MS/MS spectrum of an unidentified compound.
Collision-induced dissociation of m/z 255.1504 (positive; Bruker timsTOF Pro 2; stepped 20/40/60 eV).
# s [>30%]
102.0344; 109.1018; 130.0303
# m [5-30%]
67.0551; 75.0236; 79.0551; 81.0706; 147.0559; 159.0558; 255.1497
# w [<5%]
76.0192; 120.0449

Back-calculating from [M+H-H2O]+, 255.1504 + 17.0033 yields a neutral mass of 272.1537 Da.
Accurate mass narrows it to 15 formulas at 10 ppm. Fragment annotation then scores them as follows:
C13H21FN2O3 +0.2 ppm, 69%
C8H22ClFN6O +3.4 ppm, 47%
C7H22FN6O2P +4.0 ppm, 55%
C16H20N2O2 +4.4 ppm, 100%
C11H20F4N2O +9.2 ppm, 46%
best_formula=C16H20N2O2 ppm_error=+4.4 rdbe=8
Sub-formulas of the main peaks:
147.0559 C8H7N2O+, loss of C8H12
130.0303 C8H4NO+, loss of C8H15N
109.1018 C8H13+, loss of C8H6N2O
102.0344 C7H4N+, loss of C9H15NO
67.0551 C5H7+, loss of C11H12N2O
The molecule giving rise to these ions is N#Cc1cccc(C(=O)NCC2(O)CCCCCC2)c1 (C16H20N2O2).
